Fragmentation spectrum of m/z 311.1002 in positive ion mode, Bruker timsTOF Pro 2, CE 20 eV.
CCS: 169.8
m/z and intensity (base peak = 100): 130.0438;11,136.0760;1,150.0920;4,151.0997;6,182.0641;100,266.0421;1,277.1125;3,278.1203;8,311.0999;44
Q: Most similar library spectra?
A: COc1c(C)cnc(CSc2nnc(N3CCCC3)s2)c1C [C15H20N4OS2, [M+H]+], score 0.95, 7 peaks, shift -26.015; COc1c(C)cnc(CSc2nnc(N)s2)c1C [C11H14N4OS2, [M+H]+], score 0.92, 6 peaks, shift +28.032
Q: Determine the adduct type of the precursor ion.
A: [M+H]+
Q: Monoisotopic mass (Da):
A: 310.0922
Q: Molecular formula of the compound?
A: C13H18N4OS2
Q: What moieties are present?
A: methoxy; thioether; pyridine
Q: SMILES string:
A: COc1c(C)cnc(CSc2nnc(N(C)C)s2)c1C
Q: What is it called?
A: 5-{[(4-methoxy-3,5-dimethylpyridin-2-yl)methyl]sulfanyl}-N,N-dimethyl-1,3,4-thiadiazol-2-amine
